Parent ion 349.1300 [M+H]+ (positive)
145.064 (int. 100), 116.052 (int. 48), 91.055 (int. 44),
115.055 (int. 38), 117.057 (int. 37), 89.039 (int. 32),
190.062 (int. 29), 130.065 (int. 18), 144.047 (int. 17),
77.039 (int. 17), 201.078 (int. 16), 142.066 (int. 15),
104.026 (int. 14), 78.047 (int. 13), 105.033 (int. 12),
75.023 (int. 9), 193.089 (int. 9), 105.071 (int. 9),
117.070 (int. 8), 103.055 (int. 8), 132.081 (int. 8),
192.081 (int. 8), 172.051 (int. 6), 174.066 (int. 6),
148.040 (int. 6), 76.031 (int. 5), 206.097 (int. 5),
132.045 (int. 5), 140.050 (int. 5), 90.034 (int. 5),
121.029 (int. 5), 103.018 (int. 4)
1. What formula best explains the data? C19H16N4O3
2. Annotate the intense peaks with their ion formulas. 145.064 C10H9O+, 117.057 C8H7N+, 116.052 C8H6N+, 115.055 C9H7+, 91.055 C7H7+
3. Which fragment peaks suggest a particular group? 105.033 = benzoyl, 91.055 = benzyl/tropylium, 77.039 = phenyl
4. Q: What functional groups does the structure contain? carboxylic acid, amide, benzene ring
5. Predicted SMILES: O=C(O)C1Cc2ccccc2CN1C(=O)c1ccc(-n2ccnn2)cc1
6. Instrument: Bruker timsTOF Pro 2
7. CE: 60 eV
8. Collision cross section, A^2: 194.9
